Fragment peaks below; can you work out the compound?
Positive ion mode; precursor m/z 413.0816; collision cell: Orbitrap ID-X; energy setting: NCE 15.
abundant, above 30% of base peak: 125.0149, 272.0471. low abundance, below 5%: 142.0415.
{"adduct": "[M+H]+", "precursor_ion": "C22H19Cl2N2O2+", "formula": "C22H18Cl2N2O2", "smiles": "O=C(NCc1ccc(Cl)cc1)c1ccccc1C(=O)NCc1ccc(Cl)cc1"}
